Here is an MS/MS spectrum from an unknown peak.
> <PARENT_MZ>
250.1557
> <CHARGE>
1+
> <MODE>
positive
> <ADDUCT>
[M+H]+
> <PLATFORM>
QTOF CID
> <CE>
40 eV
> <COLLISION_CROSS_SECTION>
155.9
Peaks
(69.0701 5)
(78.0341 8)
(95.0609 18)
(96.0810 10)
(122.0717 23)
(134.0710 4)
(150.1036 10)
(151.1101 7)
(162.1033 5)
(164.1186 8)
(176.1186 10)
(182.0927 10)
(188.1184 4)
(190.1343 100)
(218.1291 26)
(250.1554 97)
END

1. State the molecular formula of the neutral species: C13H19N3O2
2. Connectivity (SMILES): COC(=O)C1CCc2nnc(C3CCCC3)n2C1
